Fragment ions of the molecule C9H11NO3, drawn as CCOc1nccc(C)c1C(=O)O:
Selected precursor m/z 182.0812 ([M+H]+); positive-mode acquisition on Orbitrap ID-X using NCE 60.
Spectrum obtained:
# SMALL (up to 5%)
126.055
# MEDIUM (5 to 30%)
96.044 136.039 154.050
# LARGE (over 30%)
53.038 80.049
